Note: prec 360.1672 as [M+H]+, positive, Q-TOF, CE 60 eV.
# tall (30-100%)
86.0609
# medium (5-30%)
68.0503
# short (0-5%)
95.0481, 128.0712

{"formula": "C17H21N5O4", "fragments": "86.0609 C4H8NO+; 68.0503 C4H6N+", "rdbe": "10", "smiles": "CC(=O)N1CC(O)CC1C(=O)NCc1nc(COc2ccccc2)n[nH]1"}
